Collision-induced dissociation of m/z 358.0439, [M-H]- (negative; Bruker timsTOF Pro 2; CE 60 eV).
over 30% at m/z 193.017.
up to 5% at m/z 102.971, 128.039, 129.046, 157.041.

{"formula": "C17H14ClN3O2S", "precursor_ion": "C17H13ClN3O2S-", "smiles": "Cc1ccc(C(=O)Nc2nc(-c3cccc(OC)c3)ns2)c(Cl)c1", "name": "2-chloro-N-[3-(3-methoxyphenyl)-1,2,4-thiadiazol-5-yl]-4-methylbenzamide"}
